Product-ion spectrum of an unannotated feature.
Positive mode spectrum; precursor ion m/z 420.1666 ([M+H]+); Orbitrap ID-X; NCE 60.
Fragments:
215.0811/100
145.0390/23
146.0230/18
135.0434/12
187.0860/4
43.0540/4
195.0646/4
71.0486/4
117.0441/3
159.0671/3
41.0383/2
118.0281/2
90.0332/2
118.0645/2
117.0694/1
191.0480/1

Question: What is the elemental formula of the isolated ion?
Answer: C22H22N5O4+
Question: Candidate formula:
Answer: C22H21N5O4
Question: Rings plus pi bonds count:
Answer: 15
Question: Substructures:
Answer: amide; methoxy; benzene ring
Question: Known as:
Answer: N-{[5-(4-METHOXYPHENYL)-1,2,4-OXADIAZOL-3-YL]METHYL}-4-[5-(PROPAN-2-YL)-1,2,4-OXADIAZOL-3-YL]BENZAMIDE
Question: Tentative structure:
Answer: COc1ccc(-c2nc(CNC(=O)c3ccc(-c4noc(C(C)C)n4)cc3)no2)cc1
